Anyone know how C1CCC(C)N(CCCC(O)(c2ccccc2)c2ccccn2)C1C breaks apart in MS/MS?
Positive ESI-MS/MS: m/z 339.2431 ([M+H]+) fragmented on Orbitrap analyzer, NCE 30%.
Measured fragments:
over 30%: m/z 226.1229 [C15H16NO+]
5 to 30%: m/z 126.1276 [C8H16N+], 208.1122 [C15H14N+], 339.2432 [C22H31N2O+]
up to 5%: m/z 147.0805 [C10H11O+], 152.1433 [C10H18N+], 260.2011 [C17H26NO+]
